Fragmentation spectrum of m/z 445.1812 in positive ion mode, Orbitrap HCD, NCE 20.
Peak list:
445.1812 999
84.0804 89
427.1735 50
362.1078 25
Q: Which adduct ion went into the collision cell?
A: [M+H]+
Q: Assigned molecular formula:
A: C25H30Cl2N2O
Q: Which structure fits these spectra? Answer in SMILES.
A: C1C2CC3CC(C2)CC1(c1cc(C(O)C2CCCCN2)c2cc(Cl)cc(Cl)c2n1)C3
